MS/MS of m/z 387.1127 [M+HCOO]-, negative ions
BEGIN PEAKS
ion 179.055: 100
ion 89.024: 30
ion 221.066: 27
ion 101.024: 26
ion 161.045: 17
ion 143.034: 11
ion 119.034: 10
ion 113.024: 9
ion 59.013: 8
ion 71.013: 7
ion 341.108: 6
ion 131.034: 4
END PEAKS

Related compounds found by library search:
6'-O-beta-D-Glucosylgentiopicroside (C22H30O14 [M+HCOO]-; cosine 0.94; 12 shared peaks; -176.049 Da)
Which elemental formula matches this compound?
C12H22O11
Peak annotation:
221.066 C8H13O7-; 179.055 C6H11O6-; 161.045 C6H9O5-; 143.034 C6H7O4-; 119.034 C4H7O4-; 113.024 C5H5O3-; 101.024 C4H5O3-; 89.024 C3H5O3-
Indicative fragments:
113.024 = hexuronic-acid or hexose ring fragment; 59.013 = acetate or sugar cross-ring ion
Can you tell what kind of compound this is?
Organooxygen compounds
Compound:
melibiose
Connectivity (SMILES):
OCC1OC(OCC2OC(O)C(O)C(O)C2O)C(O)C(O)C1O
Instrument:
Orbitrap ID-X
Collision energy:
20% (normalized)
